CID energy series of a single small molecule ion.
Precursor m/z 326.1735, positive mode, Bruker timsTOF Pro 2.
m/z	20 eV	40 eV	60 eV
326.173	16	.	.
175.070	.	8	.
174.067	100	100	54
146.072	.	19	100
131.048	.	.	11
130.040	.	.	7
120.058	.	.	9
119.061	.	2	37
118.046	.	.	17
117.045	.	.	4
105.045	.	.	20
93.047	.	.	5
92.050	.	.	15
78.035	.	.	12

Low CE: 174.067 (C9H8N3O+) most intense. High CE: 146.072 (C8H8N3+) most intense.
{"adduct": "[M+H]+", "fragments": "174.067 C9H8N3O+, 146.072 C8H8N3+, 119.061 C7H7N2+, 105.045 C6H5N2+, 92.050 C6H6N+, 78.035 C5H4N+", "formula": "C16H19N7O", "smiles": "Cc1nn(C)c2ncc(C(=O)N3CCCCC3c3nc[nH]n3)cc12"}
